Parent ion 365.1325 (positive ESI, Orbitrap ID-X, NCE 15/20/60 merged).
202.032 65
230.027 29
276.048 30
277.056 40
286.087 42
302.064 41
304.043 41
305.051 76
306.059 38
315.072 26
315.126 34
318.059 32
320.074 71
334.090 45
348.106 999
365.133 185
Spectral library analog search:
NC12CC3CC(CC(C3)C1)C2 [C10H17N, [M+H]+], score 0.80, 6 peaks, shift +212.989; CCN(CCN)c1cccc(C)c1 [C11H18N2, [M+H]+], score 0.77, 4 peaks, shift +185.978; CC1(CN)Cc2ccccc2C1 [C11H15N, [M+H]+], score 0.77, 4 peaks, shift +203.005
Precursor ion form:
[M+H]+
Formula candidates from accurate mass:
C12H20F4N2O6 (-1.4 ppm), C21H20N2O2S (+1.9 ppm), C19H22FO4P (+3.4 ppm); 53 CHNOPSFCl formulas within 5 ppm
Formula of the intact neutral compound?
C21H20N2O2S
Structure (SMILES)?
Cc1cc(O)c(-c2ccc(C(C)CN)cc2)c2c1[nH]c(=O)c1sccc12
